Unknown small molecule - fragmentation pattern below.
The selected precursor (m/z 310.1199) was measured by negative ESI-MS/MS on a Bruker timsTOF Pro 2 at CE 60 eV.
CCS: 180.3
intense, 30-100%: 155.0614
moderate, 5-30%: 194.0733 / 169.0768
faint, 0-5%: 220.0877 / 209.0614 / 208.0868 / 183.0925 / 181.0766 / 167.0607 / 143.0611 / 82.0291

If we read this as [M-H]-, the neutral should be 310.1199 + 1.0073 = 311.1272 Da.
Elemental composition C17H17N3O3 (+0.6 ppm, RDBE 11), picked from 38 formulas within 10 ppm.
Candidate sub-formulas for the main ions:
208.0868 C13H10N3-, loss of C4H6O3
194.0733 C12H8N3-, loss of C5H8O3
167.0607 C11H7N2-, loss of C6H9NO3
155.0614 C10H7N2-, loss of C7H9NO3
Everything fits 2-[N-cyclobutyl-1-(2-phenylpyrimidin-5-yl)formamido]acetic acid, C17H17N3O3, SMILES O=C(O)CN(C(=O)c1cnc(-c2ccccc2)nc1)C1CCC1.
